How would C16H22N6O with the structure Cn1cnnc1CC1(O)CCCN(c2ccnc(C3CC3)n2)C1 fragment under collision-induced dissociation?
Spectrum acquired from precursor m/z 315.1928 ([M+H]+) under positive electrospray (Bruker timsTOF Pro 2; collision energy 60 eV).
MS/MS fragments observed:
ProductMz: 96.0814 119.0612 124.0766 148.0879 151.0873 162.1034 190.0981 218.1297
rel. int.: 0.12 0.23 0.70 0.48 0.33 0.68 0.09 1.00
assignment: [C6H10N+] [C7H7N2+] - [C8H10N3+] [C8H11N2O+] [C9H12N3+] [C10H12N3O+] [C12H16N3O+]
Collision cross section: 172.0
